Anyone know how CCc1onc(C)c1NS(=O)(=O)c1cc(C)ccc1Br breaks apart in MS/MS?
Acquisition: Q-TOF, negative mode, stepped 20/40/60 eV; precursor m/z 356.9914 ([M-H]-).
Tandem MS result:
"78.9188","91"[Br-] "142.8805","26" "232.9275","100"[C7H6BrO2S-] "356.9897","10"[C13H14BrN2O3S-]
Ion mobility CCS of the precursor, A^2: 165.5
